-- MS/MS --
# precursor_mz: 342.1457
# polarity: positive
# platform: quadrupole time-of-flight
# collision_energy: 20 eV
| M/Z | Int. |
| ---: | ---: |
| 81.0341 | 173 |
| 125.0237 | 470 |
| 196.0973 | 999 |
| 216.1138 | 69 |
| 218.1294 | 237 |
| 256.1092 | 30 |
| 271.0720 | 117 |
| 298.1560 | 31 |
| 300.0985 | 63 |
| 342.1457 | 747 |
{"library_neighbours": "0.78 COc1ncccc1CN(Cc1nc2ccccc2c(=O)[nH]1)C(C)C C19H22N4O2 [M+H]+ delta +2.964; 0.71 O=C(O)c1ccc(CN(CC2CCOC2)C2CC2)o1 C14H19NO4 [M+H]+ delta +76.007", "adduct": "[M+H]+", "formula": "C18H19N3O4", "groups": "carboxylic acid, tertiary amine, benzene ring, furan, pyrimidine", "smiles": "CC(C)N(Cc1nc2ccccc2c(=O)[nH]1)Cc1ccc(C(=O)O)o1"}
